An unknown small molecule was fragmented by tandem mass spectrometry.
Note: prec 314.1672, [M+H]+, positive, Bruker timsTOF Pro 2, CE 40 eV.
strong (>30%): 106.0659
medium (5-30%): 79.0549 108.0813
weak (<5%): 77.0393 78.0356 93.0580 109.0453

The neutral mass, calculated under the [M+H]+ assumption, is 314.1672 - 1.0073 = 313.1599 Da.
27 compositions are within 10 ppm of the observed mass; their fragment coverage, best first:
C15H21F2N3O2 -0.8 ppm, 100%
C18H20FN3O +2.8 ppm, 100%
C11H17F2N9 +7.7 ppm, 100%
Tie-break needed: C18H20FN3O = C11H17F2N9 on fragment coverage. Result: C18H20FN3O (+2.8 ppm, RDBE 10).
Diagnostic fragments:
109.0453 C7H6F+, loss of C11H15N3O; fluorobenzyl
108.0813 C7H10N+, loss of C11H11FN2O
Explained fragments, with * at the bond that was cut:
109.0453 *Cc1ccc(F)cc1
108.0813 *Cc1cccnc1C
All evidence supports C18H20FN3O with the connectivity Cc1ncccc1CNC1CCN(Cc2ccc(F)cc2)C1=O.
